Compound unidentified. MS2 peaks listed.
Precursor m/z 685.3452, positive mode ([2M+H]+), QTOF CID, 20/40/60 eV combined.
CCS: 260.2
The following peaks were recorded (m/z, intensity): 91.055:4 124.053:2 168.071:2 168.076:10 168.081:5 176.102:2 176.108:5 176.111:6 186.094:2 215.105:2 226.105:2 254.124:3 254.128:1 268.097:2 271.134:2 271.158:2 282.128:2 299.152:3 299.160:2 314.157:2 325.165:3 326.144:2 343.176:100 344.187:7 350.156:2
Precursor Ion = C36H45N8O6+
Formula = C18H22N4O3
Smiles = CN1C(=O)CC(CNc2cncc(OCCO)n2)C1c1ccccc1
